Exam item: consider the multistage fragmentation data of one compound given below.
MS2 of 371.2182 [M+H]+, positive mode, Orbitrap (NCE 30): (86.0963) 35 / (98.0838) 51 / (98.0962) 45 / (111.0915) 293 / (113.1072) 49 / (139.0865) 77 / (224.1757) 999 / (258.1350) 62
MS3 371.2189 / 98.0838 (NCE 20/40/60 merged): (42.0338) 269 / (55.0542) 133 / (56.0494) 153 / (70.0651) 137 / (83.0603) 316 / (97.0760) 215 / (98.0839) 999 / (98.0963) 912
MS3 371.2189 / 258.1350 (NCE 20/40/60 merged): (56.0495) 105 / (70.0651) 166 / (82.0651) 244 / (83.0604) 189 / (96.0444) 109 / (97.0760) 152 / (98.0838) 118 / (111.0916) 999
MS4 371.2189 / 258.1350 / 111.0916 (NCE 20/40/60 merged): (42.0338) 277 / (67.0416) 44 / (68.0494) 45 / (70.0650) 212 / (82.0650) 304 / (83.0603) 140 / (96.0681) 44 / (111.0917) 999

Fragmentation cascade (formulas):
C19H27N6O2+, minus C14H17N4O2 gives C5H10N2+
C19H27N6O2+, minus C6H11NO gives C13H16N5O+, minus C7H5N3O gives C6H11N2+
1. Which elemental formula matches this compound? C19H26N6O2
2. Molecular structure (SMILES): C(C(=O)N1CCCCC1)N1CCN(Cc2nc(-c3ccccn3)no2)CC1
